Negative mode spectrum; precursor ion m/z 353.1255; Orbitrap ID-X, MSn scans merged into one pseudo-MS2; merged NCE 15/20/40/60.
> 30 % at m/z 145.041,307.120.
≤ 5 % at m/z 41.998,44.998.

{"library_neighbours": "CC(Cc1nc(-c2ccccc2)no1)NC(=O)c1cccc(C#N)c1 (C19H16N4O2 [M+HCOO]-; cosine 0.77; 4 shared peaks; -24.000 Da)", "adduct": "[M+HCOO]-", "formula": "C17H16N4O2", "fragments": "307.120 C17H15N4O2-, 145.041 C8H5N2O-", "diagnostic_ions": "41.998 = cyanate", "groups": "amide, benzene ring, pyridine, pyrimidine", "smiles": "O=C(NCCCn1cnc2ccccc2c1=O)c1ccncc1"}
